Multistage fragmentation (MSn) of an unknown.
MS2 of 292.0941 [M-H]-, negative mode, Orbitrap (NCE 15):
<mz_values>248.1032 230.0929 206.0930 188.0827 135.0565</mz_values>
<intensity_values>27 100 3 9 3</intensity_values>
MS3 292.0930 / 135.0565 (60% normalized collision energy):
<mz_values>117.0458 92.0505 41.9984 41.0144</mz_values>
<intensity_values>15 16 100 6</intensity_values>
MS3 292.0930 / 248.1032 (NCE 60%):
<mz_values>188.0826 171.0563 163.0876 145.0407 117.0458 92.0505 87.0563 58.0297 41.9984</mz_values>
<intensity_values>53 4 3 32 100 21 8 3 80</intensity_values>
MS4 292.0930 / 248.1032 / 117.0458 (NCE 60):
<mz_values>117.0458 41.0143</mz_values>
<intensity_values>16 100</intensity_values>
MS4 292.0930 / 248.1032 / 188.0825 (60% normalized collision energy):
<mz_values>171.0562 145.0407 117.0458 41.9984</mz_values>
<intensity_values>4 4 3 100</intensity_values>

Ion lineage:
C13H14N3O5-, minus C6H7NO4 gives C7H7N2O-
C13H14N3O5-, minus CO2 gives C12H14N3O3-, minus C5H9NO3 gives C7H5N2-
C13H14N3O5-, minus CO2 gives C12H14N3O3-, minus C2H4O2 gives C10H10N3O-
FORMULA: C13H15N3O5
CLASS: Benzenoids / Benzene and substituted derivatives
SMILES: CC(NC(=O)CC(=O)O)C(=O)Nc1ccccc1C(N)=O
NAME: 3-[[1-(2-carbamoylanilino)-1-oxopropan-2-yl]amino]-3-oxopropanoic acid
REPORTED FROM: Penicillium chrysogenum
